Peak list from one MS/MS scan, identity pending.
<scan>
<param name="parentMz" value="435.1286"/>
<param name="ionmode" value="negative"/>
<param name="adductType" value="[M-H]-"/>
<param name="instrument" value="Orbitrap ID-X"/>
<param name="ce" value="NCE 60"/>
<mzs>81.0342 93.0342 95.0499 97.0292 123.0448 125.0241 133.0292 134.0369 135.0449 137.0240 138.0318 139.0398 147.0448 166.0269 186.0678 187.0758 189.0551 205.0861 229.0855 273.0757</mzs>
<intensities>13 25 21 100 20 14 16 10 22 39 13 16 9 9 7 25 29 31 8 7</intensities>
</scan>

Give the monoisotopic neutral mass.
436.1369
Precursor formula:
C21H23O10-
Which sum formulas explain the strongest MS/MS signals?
189.0551 C11H9O3-, 137.0240 C7H5O3-, 97.0292 C5H5O2-
Peak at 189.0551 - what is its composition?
C11H9O3-
Name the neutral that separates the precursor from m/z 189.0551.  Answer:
C10H14O7
Molecular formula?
C21H24O10
What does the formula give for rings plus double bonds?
10
What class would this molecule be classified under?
Flavonoid glycosides
Biosynthetic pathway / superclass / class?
Shikimates and Phenylpropanoids; Flavonoids
Substructures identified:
phenol, alcohol, glycoside, benzene ring
Enter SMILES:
OCC1OC(Oc2cc(O)c3c(c2)OC(c2ccc(O)cc2)C(O)C3)C(O)C(O)C1O
